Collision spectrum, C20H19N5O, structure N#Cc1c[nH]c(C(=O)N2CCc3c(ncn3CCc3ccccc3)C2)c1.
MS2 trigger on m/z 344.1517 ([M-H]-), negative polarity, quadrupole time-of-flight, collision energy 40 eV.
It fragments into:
Abundant (above 30% of base peak) | 90.0232 [C5H2N2-]; 91.0311 [C5H3N2-]; 118.0176; 134.0364 [C6H4N3O-]; 146.0363 [C7H4N3O-]; 344.1532 [C20H18N5O-]
Less abundant (5-30%) | 120.0567 [C6H6N3-]; 122.0727 [C6H8N3-]; 145.0274 [C7H3N3O-]; 239.0810 [C12H9N5O-]; 240.0893 [C12H10N5O-]; 252.0896 [C13H10N5O-]
